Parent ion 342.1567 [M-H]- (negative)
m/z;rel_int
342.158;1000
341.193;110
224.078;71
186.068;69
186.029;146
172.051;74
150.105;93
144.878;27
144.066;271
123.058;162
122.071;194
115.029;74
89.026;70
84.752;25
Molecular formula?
C17H21N5O3
Give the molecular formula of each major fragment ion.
172.051 C9H6N3O-; 150.105 C8H12N3-; 123.058 C6H7N2O-; 122.071 C6H8N3-; 115.029 C7H3N2-
Identify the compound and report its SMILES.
COCCN1C(=O)NC2CN(C(=O)c3ccc4[nH]cnc4c3)CCC21
Instrument:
Bruker timsTOF Pro 2
CE:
stepped 20/40/60 eV
CCS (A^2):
203.0
